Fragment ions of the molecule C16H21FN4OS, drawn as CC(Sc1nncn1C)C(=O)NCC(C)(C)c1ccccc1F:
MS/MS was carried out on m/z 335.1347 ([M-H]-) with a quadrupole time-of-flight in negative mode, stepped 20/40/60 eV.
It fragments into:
82.040 10 C3H4N3-
82.042 7
114.013 100 C3H4N3S-
114.017 14
232.079 48 C13H14NOS-
Collision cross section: 178.8
